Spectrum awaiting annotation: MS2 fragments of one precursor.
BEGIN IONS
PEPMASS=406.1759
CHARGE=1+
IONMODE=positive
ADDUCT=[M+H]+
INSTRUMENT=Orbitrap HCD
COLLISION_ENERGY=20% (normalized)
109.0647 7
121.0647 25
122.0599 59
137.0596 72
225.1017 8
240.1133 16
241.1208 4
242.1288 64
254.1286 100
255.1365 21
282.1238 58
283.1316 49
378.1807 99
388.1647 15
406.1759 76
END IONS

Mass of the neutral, [M+H]+ basis: 406.1759 - 1.0073 = 405.1686 Da
Entry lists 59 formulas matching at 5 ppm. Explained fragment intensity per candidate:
C13H21F2N9O4 +0.4 ppm, 100%
C23H23N3O4 -0.6 ppm, 100%
C18H24ClN7O2 +1.5 ppm, 100%
C17H24N7O3P +2.0 ppm, 100%
Tied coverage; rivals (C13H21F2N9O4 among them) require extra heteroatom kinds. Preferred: C23H23N3O4, -0.6 ppm, RDBE 14.
The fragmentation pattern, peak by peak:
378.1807 C22H24N3O3+, loss of carbon monoxide (CO)
254.1286 C15H16N3O+, loss of C8H8O3
242.1288 C14H16N3O+, loss of C9H8O3
137.0596 C8H9O2+, loss of C15H15N3O2
122.0599 C7H8NO+, loss of C16H16N2O3
Annotation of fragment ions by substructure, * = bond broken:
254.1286 *CC(=O)Nc1c(C#N)c(C)c(C)n1-c1ccc(*)cc1
242.1288 *Nc1c(C#N)c(C)c(C)n1-c1ccc(OC)cc1
137.0596 *COc1ccc(OC)cc1
Identified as COc1ccc(OCC(=O)Nc2c(C#N)c(C)c(C)n2-c2ccc(OC)cc2)cc1 (molecular formula C23H23N3O4).
